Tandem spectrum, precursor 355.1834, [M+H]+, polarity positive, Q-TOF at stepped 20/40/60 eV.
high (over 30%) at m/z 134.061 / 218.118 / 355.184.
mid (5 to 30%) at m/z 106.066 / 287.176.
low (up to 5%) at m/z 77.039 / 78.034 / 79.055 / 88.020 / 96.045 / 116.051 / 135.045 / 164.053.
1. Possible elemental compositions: C18H24F2N2O3 (+1.8 ppm), C22H27O2P (+3.5 ppm), C10H23FN8O5 (-4.0 ppm), C13H27FN4O4S (+6.8 ppm); 50 CHNOPSFCl formulas within 10 ppm
2. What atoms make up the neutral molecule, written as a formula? C18H24F2N2O3
3. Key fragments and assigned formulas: 218.118 C13H16NO2+, 134.061 C8H8NO+, 106.066 C7H8N+, 77.039 C3H6FO+
4. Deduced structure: Cc1cc(C(=O)N2CCC(OC(F)F)C2)ccc1NC(=O)CC(C)C
